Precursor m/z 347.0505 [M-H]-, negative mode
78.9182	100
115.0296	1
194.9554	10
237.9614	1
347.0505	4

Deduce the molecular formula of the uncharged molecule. C15H17BrN4O. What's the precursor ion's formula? C15H16BrN4O-. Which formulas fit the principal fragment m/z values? 194.9554 C7H4BrN2-; 78.9182 Br-. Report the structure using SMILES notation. O=C(NC1CN2CCC1CC2)c1cc(Br)cc2[nH]cnc12. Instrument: Orbitrap ID-X. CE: NCE 75%.
